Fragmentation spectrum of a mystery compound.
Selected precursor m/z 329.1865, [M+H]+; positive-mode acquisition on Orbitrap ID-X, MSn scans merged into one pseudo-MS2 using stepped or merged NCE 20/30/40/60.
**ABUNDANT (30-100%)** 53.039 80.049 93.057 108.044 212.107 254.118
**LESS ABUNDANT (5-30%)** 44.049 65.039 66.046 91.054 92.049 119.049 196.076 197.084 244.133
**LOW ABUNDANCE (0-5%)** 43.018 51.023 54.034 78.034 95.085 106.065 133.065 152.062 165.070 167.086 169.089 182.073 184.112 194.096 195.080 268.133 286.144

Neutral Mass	328.1787
Formula	C19H24N2O3
Rdbe	9
Groups	amide, methoxy, primary amine, benzene ring
Smiles	COCCc1ccc(Oc2ccc(NC(=O)CC(C)N)cc2)cc1
